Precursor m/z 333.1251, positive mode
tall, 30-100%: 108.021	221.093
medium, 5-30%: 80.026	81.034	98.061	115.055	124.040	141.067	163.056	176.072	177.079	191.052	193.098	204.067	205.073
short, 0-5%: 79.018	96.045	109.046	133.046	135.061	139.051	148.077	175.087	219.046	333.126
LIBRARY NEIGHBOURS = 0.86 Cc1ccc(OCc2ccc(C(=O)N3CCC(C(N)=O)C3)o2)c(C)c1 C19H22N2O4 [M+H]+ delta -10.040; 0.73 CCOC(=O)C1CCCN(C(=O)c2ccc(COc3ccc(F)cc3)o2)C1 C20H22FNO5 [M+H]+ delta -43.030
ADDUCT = [M+H]+
NEUTRAL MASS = 332.1172
FORMULA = C17H17FN2O4
PRECURSOR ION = C17H18FN2O4+
SMILES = NC(=O)C1CCN(C(=O)c2ccc(COc3ccccc3F)o2)C1
INSTRUMENT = Bruker timsTOF Pro 2
COLLISION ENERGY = 20/40/60 eV combined
CCS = 176.9
